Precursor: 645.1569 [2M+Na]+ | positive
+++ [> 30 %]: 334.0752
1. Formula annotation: C12H14FN5O2S
2. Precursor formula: C24H28F2N10NaO4S2+
3. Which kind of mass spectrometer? Bruker timsTOF Pro 2
4. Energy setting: stepped 20/40/60 eV
5. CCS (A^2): 244.2
